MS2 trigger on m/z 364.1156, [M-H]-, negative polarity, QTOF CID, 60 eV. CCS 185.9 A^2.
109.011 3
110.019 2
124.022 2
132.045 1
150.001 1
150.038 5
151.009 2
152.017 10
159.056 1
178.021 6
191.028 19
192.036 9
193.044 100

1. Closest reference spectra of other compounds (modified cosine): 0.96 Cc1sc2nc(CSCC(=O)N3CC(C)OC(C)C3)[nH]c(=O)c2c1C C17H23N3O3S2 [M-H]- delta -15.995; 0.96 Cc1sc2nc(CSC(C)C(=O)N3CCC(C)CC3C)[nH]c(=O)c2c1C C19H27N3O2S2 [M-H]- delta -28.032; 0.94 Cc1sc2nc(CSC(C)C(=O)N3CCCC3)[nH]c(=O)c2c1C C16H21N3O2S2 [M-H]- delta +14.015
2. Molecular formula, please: C17H23N3O2S2
3. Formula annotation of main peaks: 193.044 C9H9N2OS-, 192.036 C9H8N2OS-, 191.028 C9H7N2OS-
4. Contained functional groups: amide, thioether, piperidine, thiophene, pyrimidine
5. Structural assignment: Cc1sc2nc(CSC(C)C(=O)N3CCCCC3)[nH]c(=O)c2c1C
6. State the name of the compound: 5,6-dimethyl-2-({[1-oxo-1-(piperidin-1-yl)propan-2-yl]sulfanyl}methyl)-3H,4H-thieno[2,3-d]pyrimidin-4-one
